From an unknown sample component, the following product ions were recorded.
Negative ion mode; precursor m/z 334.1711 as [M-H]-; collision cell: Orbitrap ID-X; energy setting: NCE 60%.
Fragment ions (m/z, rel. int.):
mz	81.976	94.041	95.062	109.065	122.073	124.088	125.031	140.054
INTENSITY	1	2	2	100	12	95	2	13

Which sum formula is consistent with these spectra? C16H25N5OS
Report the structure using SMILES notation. N(C(=O)Nc1cc(CC)nn1C)C(C)c1nc(C(C)(C)C)cs1
Compound: 1-[1-(4-tert-butyl-1,3-thiazol-2-yl)ethyl]-3-(3-ethyl-1-methyl-1H-pyrazol-5-yl)urea
